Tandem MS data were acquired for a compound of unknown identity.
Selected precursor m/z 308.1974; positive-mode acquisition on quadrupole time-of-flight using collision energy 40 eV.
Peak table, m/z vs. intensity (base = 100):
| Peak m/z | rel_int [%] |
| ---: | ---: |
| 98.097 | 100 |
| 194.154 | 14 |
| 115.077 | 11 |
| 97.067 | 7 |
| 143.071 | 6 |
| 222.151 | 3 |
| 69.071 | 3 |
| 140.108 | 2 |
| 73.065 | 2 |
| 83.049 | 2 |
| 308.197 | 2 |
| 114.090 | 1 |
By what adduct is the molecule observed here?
[M+H]+
Assigned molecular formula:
C16H25N3O3
Which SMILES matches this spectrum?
CC1CCN(C(=O)CC(C)(C)CC(=O)O)CC1n1ccnc1
